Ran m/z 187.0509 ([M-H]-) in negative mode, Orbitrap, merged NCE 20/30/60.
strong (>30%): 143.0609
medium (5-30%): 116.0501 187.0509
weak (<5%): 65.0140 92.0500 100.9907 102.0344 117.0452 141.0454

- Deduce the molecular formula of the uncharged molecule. C10H8N2O2
- Neutral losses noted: CO2 (carbon dioxide) to 143.0609
- Functional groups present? carboxylic acid; benzene ring; pyridine
- Which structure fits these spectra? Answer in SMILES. Nc1c(C(=O)O)cnc2ccccc12
